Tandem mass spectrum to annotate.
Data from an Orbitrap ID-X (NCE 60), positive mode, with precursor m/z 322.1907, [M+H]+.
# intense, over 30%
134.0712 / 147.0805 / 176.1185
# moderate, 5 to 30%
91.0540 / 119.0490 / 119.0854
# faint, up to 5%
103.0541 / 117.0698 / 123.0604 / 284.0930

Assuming [M+H]+, subtracting the adduct gives 322.1907 - 1.0073 = 321.1834 Da for the neutral.
8 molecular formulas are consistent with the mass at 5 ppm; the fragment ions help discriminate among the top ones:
C15H23F4N3 +1.9 ppm, 9%
C20H23N3O -2.1 ppm, 98%
C13H20FN9 +2.7 ppm, 77%
C12H25ClFN7 -3.0 ppm, 23%
Assigning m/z 147.0805 as C10H11O+ works for C20H23N3O; the same peak has no subformula in C13H20FN9.
Result: C20H23N3O explains the most MS/MS signal at -2.1 ppm, RDBE 11.
The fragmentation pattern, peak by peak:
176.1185 C10H14N3+, loss of C10H10O
147.0805 C10H11O+, loss of C10H13N3
134.0712 C7H8N3+, loss of C13H16O
119.0854 C9H11+, loss of C11H13N3O
119.0490 C8H7O+, loss of C12H17N3
103.0541 C8H7+, loss of C12H17N3O
91.0540 C7H7+, loss of C13H17N3O; benzyl/tropylium
Substructure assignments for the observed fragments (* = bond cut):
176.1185 *Nc1nc2ccccc2n1CCC
147.0805 *Cc1cccc(CC=C)c1O
134.0712 *Nc1nc2ccccc2n1*
119.0854 *c1cccc(CC=C)c1*
With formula C20H23N3O, the structure that explains the spectrum is c1ccc2c(c1)nc(NCc1cccc(CC=C)c1O)n2CCC.
